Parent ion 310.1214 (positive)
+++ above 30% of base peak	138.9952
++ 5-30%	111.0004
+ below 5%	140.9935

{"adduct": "[M+H]+", "candidate_formulas": "C12H21F2N3S2 (-1.2 ppm), C16H20ClNO3 (+3.1 ppm), C14H22ClF2NS (+3.8 ppm), C12H18F3N3OS (+6.0 ppm), C11H20ClF4NO2 (+7.3 ppm); 40 CHNOPSFCl formulas within 10 ppm", "formula": "C16H20ClNO3", "fragments": "138.9952 C7H4ClO+, 111.0004 C6H4Cl+", "smiles": "C1CCCCC1(NC(=O)c1ccccc1Cl)C(=O)OCC", "instrument": "Bruker timsTOF Pro 2", "collision_energy": "40 eV", "ccs": "165.9"}
